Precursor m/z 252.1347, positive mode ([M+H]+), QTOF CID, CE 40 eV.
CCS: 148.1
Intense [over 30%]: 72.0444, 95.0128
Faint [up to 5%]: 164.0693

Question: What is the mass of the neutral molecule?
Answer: 251.1270
Question: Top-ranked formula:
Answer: C12H17N3O3
Question: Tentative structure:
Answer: CN(C)C(=O)N1CCN(C(=O)c2ccco2)CC1
